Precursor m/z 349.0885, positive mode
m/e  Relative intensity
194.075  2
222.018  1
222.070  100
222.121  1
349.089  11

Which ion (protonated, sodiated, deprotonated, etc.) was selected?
[M+H]+
MONOISOTOPIC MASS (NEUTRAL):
348.0812
Candidate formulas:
C16H23Cl2O2P (-0.1 ppm), C16H17ClN4OS (+0.2 ppm), C19H10F2N4O (-3.0 ppm), C19H15F3OS (+4.7 ppm), C21H14ClFN2 (-5.0 ppm); 56 CHNOPSFCl formulas within 5 ppm
Best-fit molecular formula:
C16H17ClN4OS
Parent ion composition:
C16H18ClN4OS+
Major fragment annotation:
222.070 C10H12N3OS+
Best-matching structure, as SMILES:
O=C(CSc1ccc(N2CCCC2)nn1)Nc1ccc(Cl)cc1
Exam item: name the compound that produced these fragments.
N~1~-(4-CHLOROPHENYL)-2-{[6-(1-PYRROLIDINYL)-3-PYRIDAZINYL]SULFANYL}ACETAMIDE
MS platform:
Orbitrap ID-X
Collision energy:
20% (normalized)
